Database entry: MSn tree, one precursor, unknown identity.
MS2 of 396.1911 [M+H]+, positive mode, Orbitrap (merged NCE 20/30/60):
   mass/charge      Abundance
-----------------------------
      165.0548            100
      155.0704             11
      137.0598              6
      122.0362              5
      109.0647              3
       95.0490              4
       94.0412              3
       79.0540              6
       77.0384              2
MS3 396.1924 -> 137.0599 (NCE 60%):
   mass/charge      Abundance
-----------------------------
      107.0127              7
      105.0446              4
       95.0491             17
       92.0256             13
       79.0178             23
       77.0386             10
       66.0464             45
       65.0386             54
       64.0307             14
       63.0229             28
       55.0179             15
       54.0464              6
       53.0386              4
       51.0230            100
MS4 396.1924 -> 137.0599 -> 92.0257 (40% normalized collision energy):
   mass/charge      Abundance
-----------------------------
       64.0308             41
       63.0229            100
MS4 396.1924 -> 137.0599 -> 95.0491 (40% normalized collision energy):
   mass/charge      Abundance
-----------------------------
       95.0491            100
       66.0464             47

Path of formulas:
C22H26N3O4+ -(C14H17N3O2)-> C8H9O2+ -(C2H5O)-> C6H4O+
C22H26N3O4+ -(C14H17N3O2)-> C8H9O2+ -(C2H2O)-> C6H7O+
Which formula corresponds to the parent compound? C22H25N3O4. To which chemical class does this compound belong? Piperazines. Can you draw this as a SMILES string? COc1ccc(C(=O)N2CCN(c3ccc4c(c3)CCC(=O)N4)CC2)cc1OC. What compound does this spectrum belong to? vesnarinone.
